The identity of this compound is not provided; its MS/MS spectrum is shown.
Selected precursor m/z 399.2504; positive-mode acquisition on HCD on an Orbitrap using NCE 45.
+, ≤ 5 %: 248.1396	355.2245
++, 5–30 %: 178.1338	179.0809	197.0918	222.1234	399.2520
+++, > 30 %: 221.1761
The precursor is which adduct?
[M+H]+
What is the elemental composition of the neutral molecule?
C21H30N6O2
Q: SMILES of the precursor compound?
Cc1cc(N2CCN(C(=O)c3n[nH]c4c3CC(C)OC4C)CC2)nc(C(C)C)n1
